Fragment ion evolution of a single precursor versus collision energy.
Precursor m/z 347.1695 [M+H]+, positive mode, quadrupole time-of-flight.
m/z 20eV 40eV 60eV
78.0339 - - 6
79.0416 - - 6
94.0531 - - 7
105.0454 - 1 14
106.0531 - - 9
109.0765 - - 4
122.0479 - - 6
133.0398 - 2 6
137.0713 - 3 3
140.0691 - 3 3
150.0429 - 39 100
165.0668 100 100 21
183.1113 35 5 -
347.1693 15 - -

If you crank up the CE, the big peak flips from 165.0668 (C8H9N2O2+) to 150.0429 (C7H6N2O2+).
Formula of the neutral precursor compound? C15H21F3N4O2. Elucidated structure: N1(C(C)C(F)(F)F)CCN(C(=O)Nc2cc(C)cnc2OC)CC1. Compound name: N-(2-methoxy-5-methylpyridin-3-yl)-4-(1,1,1-trifluoropropan-2-yl)piperazine-1-carboxamide.
